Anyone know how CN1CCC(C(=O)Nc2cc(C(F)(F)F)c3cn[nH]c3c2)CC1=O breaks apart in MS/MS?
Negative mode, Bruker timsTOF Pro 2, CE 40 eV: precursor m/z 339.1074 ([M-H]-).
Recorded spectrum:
peak 172.0373 I=20
peak 199.0345 I=3
peak 200.0437 I=100 [C8H5F3N3-]
peak 226.0241 I=5 [C9H3F3N3O-]
peak 252.0398 I=5 [C11H5F3N3O-]
peak 276.0912 I=3
peak 281.0405 I=7
peak 294.0858 I=4 [C14H11F3N3O-]
peak 296.1027 I=7 [C14H13F3N3O-]
peak 311.1012 I=3
peak 339.1059 I=20 [C15H14F3N4O2-]
Ion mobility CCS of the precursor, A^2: 187.8
